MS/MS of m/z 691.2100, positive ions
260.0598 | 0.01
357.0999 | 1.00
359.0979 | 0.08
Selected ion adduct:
[2M+Na]+
What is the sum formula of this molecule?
C15H18N4O3S
How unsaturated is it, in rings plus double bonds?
9
MS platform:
Bruker timsTOF Pro 2
CE:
stepped 20/40/60 eV
CCS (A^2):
248.4
